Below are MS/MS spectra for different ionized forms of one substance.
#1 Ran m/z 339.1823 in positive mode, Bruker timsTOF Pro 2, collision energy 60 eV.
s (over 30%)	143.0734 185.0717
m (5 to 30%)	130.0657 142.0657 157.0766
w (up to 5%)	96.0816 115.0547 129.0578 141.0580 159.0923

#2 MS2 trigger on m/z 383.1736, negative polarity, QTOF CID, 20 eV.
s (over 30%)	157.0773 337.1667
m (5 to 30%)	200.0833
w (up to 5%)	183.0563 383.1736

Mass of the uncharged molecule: 338.1750 from 339.1823 as [M+H]+; 338.1754 from 383.1736 as [M+HCOO]-.
What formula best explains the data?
C19H22N4O2
Which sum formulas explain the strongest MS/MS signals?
from the [M+H]+ precursor, 185.0717 C11H9N2O+, 157.0766 C10H9N2+, 143.0734 C10H9N+, 142.0657 C10H8N+, 130.0657 C9H8N+
Top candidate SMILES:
CCC(NC(=O)NCc1ccc2ncccc2c1)c1c(C)noc1C
